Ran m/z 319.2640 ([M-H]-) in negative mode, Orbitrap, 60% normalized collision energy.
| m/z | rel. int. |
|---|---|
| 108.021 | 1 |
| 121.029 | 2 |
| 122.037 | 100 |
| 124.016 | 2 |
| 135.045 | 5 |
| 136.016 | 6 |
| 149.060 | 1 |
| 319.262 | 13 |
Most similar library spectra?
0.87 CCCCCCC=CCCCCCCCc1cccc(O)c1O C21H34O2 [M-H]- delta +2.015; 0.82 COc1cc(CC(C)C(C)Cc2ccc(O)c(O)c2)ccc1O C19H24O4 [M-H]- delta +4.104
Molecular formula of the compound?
C21H36O2
Assigned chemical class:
Phenols / Benzenediols
Natural-product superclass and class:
Polyketides > Aromatic polyketides
Propose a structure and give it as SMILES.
CCCCCCCCCCCCCCCc1cccc(O)c1O
Compound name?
3-Pentadecylcatechol
